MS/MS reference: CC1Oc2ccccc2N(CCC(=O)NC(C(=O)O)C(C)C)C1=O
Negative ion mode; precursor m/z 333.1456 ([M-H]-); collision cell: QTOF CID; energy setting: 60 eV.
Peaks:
81.020  4, 90.034  3, 93.034  5, 107.037  9, 108.045  87,
116.052  2, 116.072  5, 118.030  100, 119.051  6, 120.046  9,
124.076  2, 132.045  12, 134.025  70, 134.061  68, 144.045  50,
162.056  57
